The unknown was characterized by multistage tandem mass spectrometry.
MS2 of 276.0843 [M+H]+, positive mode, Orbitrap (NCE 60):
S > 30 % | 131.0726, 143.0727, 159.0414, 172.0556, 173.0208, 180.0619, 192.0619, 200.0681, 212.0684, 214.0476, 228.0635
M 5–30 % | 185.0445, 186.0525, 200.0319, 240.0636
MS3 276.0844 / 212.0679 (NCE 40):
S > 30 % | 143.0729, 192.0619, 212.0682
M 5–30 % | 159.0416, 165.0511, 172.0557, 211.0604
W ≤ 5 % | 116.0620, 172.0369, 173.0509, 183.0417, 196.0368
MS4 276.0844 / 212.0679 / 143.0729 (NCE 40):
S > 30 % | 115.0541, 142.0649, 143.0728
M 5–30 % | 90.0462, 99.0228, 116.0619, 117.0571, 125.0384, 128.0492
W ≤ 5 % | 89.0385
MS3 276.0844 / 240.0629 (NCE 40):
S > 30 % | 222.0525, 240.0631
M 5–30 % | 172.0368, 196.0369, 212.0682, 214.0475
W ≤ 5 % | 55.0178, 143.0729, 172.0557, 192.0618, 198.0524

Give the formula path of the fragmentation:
C12H13F3NO3+, minus CH4O3 gives C11H9F3N+, minus CF3 gives C10H9N+
C12H13F3NO3+, minus H4O2 gives C12H9F3NO+
{"formula": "C12H12F3NO3", "smiles": "O=C(O)c1cc(C(F)(F)F)ccc1N1CCOCC1"}
